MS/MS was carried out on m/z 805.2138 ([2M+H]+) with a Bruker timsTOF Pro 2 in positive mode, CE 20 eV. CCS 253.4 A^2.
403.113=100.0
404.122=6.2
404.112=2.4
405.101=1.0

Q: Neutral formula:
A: C18H13F3N6O2
